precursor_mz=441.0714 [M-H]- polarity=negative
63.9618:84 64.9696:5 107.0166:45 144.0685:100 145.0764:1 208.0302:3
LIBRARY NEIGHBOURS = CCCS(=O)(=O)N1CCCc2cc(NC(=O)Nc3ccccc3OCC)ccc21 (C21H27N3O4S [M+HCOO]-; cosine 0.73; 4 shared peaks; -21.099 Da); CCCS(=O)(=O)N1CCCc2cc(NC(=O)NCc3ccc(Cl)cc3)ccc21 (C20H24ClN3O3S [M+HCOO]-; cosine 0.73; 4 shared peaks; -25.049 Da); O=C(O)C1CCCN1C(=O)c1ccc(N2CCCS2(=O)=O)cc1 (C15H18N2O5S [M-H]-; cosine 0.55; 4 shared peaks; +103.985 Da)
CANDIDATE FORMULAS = C19H23ClN2O4S2 (-0.2 ppm), C19H20ClF5O2S (-1.3 ppm), C10H22ClF2N6O5PS (+4.6 ppm), C16H22Cl2F2N4O2S (-4.9 ppm); 177 CHNOPSFCl formulas within 5 ppm
FORMULA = C19H23ClN2O4S2
FRAGMENTS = 107.0166 C3H7O2S-, 64.9696 HO2S-, 63.9618 O2S-
SMILES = CCCS(=O)(=O)N1CCCc2cc(NS(=O)(=O)Cc3ccccc3Cl)ccc21
INSTRUMENT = Orbitrap ID-X
COLLISION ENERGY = 60% (normalized)
